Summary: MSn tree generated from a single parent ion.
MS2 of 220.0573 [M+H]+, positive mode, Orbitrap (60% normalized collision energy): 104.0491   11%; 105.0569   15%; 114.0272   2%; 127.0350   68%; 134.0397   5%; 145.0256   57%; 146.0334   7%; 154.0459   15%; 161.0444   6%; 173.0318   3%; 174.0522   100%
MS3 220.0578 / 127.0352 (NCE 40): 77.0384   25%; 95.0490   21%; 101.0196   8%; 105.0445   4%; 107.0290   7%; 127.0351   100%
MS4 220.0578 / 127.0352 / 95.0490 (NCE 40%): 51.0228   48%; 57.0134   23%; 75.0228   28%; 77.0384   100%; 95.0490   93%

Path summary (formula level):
C9H9F3NO2+, minus C2H4FNO2 gives C7H5F2+
{"formula": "C9H8F3NO2", "smiles": "c1c(NCC(=O)O)cccc1C(F)(F)F"}
